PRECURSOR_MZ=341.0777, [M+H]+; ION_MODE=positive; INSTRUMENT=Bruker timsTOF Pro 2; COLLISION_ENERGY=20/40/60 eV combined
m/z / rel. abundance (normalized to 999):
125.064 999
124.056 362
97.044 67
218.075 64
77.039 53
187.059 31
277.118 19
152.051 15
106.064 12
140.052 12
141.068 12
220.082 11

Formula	C15H14F2N2O3S
Smiles	CC(=O)Nc1cc(S(=O)(=O)Nc2ccc(F)c(C)c2)ccc1F
